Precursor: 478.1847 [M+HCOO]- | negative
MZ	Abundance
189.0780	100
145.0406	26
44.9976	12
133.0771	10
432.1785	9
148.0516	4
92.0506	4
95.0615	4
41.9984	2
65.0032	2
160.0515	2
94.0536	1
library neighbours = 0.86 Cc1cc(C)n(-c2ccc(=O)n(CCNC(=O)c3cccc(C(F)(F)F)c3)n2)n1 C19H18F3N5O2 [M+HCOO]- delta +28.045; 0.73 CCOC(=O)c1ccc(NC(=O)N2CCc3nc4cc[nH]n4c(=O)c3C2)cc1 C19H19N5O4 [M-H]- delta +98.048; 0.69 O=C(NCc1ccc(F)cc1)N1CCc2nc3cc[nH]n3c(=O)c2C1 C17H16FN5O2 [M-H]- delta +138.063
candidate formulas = C22H23N7O3 (+0.6 ppm), C13H29ClFN7O6 (+3.0 ppm), C17H32ClN7S2 (+3.7 ppm), C17H37FNO4PS2 (-4.8 ppm); 67 CHNOPSFCl formulas within 5 ppm
formula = C22H23N7O3
precursor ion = C23H24N7O5-
fragments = 432.1785 C22H22N7O3-; 189.0780 C9H9N4O-; 148.0516 C7H6N3O-; 145.0406 C8H5N2O-; 133.0771 C8H9N2-
smiles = Cc1cc(C)n(-c2ccc(=O)n(CCNC(=O)CCn3cnc4ccccc4c3=O)n2)n1
instrument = Orbitrap ID-X, MSn scans merged into one pseudo-MS2
collision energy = NCE 15/20/40/60 merged
